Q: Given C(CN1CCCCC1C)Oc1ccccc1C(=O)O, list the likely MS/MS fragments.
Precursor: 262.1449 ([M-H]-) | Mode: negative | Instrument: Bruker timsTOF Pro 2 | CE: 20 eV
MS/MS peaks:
peaks = [(93.0347,100,"C6H5O-"),(262.1453,49,"C15H20NO3-"),(98.0978,37,"C6H12N-"),(96.0821,16,"C6H10N-"),(119.0498,6,"C8H7O-"),(136.0771,6,"C8H10NO-")]
Collision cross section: 166.0
